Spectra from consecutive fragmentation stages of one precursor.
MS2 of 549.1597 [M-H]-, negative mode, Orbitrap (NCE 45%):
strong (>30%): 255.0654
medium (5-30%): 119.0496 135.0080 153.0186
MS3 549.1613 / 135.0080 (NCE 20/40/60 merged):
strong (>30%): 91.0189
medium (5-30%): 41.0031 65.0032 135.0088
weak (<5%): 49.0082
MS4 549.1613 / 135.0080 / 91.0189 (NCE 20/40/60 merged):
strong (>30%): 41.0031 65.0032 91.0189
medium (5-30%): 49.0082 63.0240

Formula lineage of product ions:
C26H29O13-, minus C19H26O10 gives C7H3O3-, minus CO2 gives C6H3O-
Q: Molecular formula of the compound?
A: C26H30O13
Q: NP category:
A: Shikimates and Phenylpropanoids / Flavonoids / Chalcones
Q: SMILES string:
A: O=C(C=Cc1ccc(OC2OC(CO)C(O)C(O)C2OC2OCC(O)(CO)C2O)cc1)c1ccc(O)cc1O
Q: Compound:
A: Isoliquiritin apioside
Q: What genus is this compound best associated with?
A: Glycyrrhiza
